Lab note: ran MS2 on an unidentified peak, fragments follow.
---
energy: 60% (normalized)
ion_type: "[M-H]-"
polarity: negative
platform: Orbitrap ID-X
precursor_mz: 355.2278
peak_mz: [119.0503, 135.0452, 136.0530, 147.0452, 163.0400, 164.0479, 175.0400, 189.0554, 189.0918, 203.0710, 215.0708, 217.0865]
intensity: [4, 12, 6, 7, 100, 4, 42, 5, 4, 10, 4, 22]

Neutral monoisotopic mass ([M-H]-): 355.2278 + 1.0073 = 356.2351 Da
Neutral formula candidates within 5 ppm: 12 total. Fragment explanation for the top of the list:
C23H32O3 -0.2 ppm, 100%
C21H34F2S +0.4 ppm, 85%
C15H34ClFN4O2 -1.0 ppm, 71%
C18H33ClN4O +2.2 ppm, 29%
C18H35F3OS -2.8 ppm, 47%
m/z 135.0452 cannot arise from C21H34F2S, but from C23H32O3 it is readily C8H7O2-.
C23H32O3 was retained as the molecular formula: -0.2 ppm, RDBE 8, best fragment agreement.
Annotated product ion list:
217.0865 C13H13O3-, loss of C10H18
203.0710 C12H11O3-, loss of C11H20
163.0400 C9H7O3-, loss of C14H24
147.0452 C9H7O2-, loss of C14H24O
135.0452 C8H7O2-, loss of C15H24O
Fragmentation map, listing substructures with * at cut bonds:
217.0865 *CC(C)=CCc1c(O)cc(C)c(C=O)c1O
203.0710 *C(C)=CCc1c(O)cc(C)c(C=O)c1O
163.0400 *Cc1c(O)cc(C)c(C=O)c1O
Confirmed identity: Ilicicolin B, C23H32O3, CC(C)=CCCC(C)=CCCC(C)=CCc1c(O)cc(C)c(C=O)c1O
